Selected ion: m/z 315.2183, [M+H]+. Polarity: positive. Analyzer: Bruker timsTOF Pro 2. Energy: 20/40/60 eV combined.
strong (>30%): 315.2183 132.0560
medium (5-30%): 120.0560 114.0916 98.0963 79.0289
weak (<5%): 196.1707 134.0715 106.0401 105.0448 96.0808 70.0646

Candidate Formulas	C18H26N4O (+1.2 ppm), C15H27FN4O2 (-2.5 ppm), C17H30O5 (+5.4 ppm), C11H23FN10 (+6.1 ppm); 14 CHNOPSFCl formulas within 10 ppm
Formula	C18H26N4O
Fragments	196.1707 C12H22NO+; 132.0560 C7H6N3+; 120.0560 C6H6N3+; 114.0916 C6H12NO+; 98.0963 C6H12N+
Smiles	C1CC(OC2CCCCC2)CCN1Cc1cnc2cnccn12
